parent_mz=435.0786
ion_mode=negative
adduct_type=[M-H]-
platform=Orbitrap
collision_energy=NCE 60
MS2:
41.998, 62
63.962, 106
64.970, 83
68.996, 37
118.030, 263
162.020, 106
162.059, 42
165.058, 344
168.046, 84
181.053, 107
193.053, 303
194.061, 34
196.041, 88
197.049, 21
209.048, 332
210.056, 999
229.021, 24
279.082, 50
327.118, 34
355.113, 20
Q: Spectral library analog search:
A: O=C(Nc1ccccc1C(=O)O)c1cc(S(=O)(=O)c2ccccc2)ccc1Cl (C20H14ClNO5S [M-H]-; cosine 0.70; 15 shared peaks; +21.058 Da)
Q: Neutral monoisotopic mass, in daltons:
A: 436.0860
Q: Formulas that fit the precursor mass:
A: C20H21ClN2O5S (-0.2 ppm), C11H25N4O8PS2 (+1.7 ppm), C16H15Cl2FN10 (+3.8 ppm); 166 CHNOPSFCl formulas within 5 ppm
Q: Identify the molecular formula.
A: C20H21ClN2O5S
Q: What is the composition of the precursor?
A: C20H20ClN2O5S-
Q: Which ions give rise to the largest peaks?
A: 210.056 C13H8NO2-; 194.061 C13H8NO-; 162.059 C6H12NO2S-; 162.020 C8H4NO3-; 118.030 C7H4NO-; 64.970 HO2S-; 63.962 O2S-; 41.998 CNO-
Q: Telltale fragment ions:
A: 41.998 = cyanate
Q: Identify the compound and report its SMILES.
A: O=C(Nc1ccccc1C(=O)O)c1cc(S(=O)(=O)N2CCCCCC2)ccc1Cl
